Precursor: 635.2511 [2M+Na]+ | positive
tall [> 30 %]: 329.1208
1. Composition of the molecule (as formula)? C12H17F3N4O2
2. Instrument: Bruker timsTOF Pro 2
3. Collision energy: stepped 20/40/60 eV
4. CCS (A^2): 235.7
